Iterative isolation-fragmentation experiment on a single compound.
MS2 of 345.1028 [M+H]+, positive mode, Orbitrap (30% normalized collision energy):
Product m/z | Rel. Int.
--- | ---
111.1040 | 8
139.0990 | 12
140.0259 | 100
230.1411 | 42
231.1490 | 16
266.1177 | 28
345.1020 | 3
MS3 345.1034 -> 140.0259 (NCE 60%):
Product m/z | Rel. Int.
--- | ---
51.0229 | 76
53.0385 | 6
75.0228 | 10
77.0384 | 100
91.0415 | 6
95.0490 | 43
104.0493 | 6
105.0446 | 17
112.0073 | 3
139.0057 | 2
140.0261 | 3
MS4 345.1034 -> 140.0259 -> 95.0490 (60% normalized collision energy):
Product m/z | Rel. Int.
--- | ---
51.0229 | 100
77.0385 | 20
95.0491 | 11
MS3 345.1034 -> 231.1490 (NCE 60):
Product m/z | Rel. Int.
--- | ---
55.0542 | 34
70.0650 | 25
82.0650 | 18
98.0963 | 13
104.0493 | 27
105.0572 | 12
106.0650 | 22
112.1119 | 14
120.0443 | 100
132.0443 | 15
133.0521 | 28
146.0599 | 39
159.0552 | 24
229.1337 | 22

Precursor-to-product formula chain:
C15H22ClN2O3S+ -(C8H15NO3S)-> C7H7ClN+
C15H22ClN2O3S+ -(CH3ClO2S)-> C14H19N2O+
Give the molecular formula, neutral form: C15H21ClN2O3S. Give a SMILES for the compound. CC1CCN(C(=O)CN(c2ccccc2Cl)S(C)(=O)=O)CC1. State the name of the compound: N-(2-chlorophenyl)-N-[2-(4-methyl-1-piperidinyl)-2-oxoethyl]methanesulfonamide.
